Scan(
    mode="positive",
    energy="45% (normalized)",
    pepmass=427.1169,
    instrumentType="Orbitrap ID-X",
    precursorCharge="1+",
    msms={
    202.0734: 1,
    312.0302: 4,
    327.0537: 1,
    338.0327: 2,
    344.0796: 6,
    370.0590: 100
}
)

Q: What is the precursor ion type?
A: [M+H]+
Q: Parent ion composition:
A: C21H20ClN4O4+
Q: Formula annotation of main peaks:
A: 370.0590 C18H13ClN3O4+, 344.0796 C17H15ClN3O3+
Q: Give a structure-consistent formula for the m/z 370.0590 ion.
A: C18H13ClN3O4+
Q: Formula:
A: C21H19ClN4O4
Q: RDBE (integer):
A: 14
Q: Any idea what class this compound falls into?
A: Quinolines and derivatives / Quinoline carboxamides
Q: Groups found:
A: amide, methoxy, urea, benzene ring, pyridine, aryl chloride
Q: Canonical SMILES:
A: O(c1ccc(NC(=O)NC2CC2)c(Cl)c1)c1ccnc2cc(OC)c(C(N)=O)cc12
Q: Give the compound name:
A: Lenvatinib
